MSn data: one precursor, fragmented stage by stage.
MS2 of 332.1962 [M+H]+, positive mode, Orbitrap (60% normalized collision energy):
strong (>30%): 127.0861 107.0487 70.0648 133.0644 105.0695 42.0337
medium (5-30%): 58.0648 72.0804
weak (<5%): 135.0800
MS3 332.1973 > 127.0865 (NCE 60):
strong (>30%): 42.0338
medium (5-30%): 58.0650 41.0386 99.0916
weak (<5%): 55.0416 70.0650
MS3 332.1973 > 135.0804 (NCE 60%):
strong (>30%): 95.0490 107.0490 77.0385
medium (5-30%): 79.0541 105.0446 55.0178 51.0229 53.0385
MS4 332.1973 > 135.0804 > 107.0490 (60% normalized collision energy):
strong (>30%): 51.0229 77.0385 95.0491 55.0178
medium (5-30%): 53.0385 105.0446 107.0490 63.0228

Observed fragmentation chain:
C18H26N3O3+ -(C12H15NO2)-> C6H11N2O+
C18H26N3O3+ -(C9H15N3O2)-> C9H11O+ -(C2H4)-> C7H7O+
FORMULA: C18H25N3O3
SMILES: CCOc1ccc(C2CC2NC(=O)N2CC(=O)N(C)C(C)C2)cc1
